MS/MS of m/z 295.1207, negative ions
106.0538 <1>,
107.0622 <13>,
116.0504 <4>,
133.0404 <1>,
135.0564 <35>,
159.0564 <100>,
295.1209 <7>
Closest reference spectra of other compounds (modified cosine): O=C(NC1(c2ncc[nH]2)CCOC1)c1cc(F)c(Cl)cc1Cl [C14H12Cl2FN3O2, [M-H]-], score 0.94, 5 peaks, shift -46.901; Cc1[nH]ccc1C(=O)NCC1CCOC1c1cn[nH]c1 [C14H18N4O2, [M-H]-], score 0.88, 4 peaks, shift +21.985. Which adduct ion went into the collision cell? [M-H]-. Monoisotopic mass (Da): 296.1273. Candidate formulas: C13H17FN4O3 (-1.7 ppm), C16H16N4O2 (+2.2 ppm), C14H21N2O3P (-3.4 ppm), C15H21ClN2O2 (-4.0 ppm), C8H20N6O4S (+4.4 ppm); 28 CHNOPSFCl formulas within 10 ppm. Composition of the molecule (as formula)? C16H16N4O2. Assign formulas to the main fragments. 159.0564 C9H7N2O-, 135.0564 C7H7N2O-, 107.0622 C6H7N2-. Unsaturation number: 11. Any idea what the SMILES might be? O=C(NC1(c2ncc[nH]2)CCOC1)c1ccc(C#N)cc1C. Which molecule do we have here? 4-cyano-N-[3-(1H-imidazol-2-yl)oxolan-3-yl]-2-methylbenzamide. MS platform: Bruker timsTOF Pro 2. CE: 20/40/60 eV combined. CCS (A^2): 169.3.
